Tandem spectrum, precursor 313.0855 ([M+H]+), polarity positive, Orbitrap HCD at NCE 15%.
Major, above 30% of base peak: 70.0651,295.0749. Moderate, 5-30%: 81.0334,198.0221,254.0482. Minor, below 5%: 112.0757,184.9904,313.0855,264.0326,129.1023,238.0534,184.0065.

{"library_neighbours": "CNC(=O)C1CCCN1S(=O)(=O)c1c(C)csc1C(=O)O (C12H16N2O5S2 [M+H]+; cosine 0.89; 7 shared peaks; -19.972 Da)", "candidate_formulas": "C9H12F4N6S (+0.6 ppm), C13H16N2O5S (+0.7 ppm), C14H12N6OS (-3.5 ppm), C10H14F2N2O7 (+4.2 ppm); 33 CHNOPSFCl formulas within 5 ppm", "formula": "C13H16N2O5S", "smiles": "CNC(=O)C1CCCN1S(=O)(=O)c1ccccc1C(=O)O"}
